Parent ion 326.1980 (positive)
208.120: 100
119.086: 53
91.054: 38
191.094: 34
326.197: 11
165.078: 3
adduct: [M+H]+
formula: C18H23N5O
precursor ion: C18H24N5O+
groups: amide; tertiary amine; benzene ring; piperazine
smiles: C1CN(C(CC)c2ccccc2)CCN1c1ccc(C(N)=O)nn1
name: 6-[4-(1-phenylpropyl)piperazin-1-yl]pyridazine-3-carboxamide
instrument: Bruker timsTOF Pro 2
collision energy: 20 eV
ccs: 180.2
